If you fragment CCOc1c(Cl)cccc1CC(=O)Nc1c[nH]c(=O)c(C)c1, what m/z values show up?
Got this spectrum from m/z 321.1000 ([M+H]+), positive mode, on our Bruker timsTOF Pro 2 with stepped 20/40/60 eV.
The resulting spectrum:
| m/z | rel. int. |
|---|---|
| 107.0609 | 13 |
| 124.0635 | 14 |
| 125.0713 | 47 |
| 133.0400 | 35 |
| 141.0106 | 22 |
| 151.0507 | 88 |
| 169.0054 | 12 |
| 321.1010 | 100 |
